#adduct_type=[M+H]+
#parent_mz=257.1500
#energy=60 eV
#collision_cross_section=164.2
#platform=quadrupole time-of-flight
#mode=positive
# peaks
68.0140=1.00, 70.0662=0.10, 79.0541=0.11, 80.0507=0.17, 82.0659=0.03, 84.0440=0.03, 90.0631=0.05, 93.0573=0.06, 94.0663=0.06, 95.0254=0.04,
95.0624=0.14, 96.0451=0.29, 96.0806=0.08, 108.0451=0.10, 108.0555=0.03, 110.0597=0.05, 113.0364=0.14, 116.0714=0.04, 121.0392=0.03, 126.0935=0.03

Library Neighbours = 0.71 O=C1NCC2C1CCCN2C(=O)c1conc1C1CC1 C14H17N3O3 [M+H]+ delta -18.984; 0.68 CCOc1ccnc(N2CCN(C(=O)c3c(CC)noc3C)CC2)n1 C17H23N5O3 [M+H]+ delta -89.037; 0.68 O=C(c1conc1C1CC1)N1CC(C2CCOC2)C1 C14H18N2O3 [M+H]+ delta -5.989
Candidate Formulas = C12H20N2O4 (+1.6 ppm), C13H16N6 (-3.6 ppm), C15H19F3 (-4.5 ppm), C7H21ClN6O2 (+5.0 ppm), C11H23F2O2P (+9.2 ppm); 11 CHNOPSFCl formulas within 10 ppm
Formula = C12H20N2O4
Smiles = CCC(C)c1cc(C(=O)NC(C)(CO)CO)on1
Name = 3-(butan-2-yl)-N-(1,3-dihydroxy-2-methylpropan-2-yl)-1,2-oxazole-5-carboxamide
